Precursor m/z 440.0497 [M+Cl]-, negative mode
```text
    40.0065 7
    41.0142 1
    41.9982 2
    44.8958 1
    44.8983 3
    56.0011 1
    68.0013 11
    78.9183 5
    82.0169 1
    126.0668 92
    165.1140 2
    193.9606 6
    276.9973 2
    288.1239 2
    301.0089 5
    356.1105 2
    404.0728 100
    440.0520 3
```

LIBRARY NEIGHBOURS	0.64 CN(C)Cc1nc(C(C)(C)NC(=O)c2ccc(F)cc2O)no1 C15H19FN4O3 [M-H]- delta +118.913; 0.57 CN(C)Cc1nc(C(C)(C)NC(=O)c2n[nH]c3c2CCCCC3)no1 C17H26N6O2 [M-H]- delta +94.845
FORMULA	C17H20BrN5O2
FRAGMENTS	404.0728 C17H19BrN5O2-; 193.9606 C8H5BrN-; 126.0668 C5H8N3O-; 68.0013 C2N2O-; 40.0065 CN2-
RDBE	10
SMILES	CN(C)Cc1nc(C(C)(C)NC(=O)c2cc3ccc(Br)cc3[nH]2)no1
NAME	6-bromo-N-(2-{5-[(dimethylamino)methyl]-1,2,4-oxadiazol-3-yl}propan-2-yl)-1H-indole-2-carboxamide
INSTRUMENT	Orbitrap ID-X, MSn scans merged into one pseudo-MS2
COLLISION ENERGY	stepped or merged NCE 15/20/40/60
